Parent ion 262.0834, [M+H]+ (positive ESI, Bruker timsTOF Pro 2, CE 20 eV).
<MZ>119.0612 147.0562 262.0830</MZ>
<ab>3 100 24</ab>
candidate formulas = C15H10F3N (-1.6 ppm), C10H16NO5P (-1.9 ppm), C12H11N3O4 (+4.5 ppm), C12H12ClN5 (-7.7 ppm), C7H12ClN7O2 (+7.7 ppm); 27 CHNOPSFCl formulas within 10 ppm
formula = C12H11N3O4
smiles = CN(CC(=O)O)C(=O)c1cc(-c2ccncc2)on1
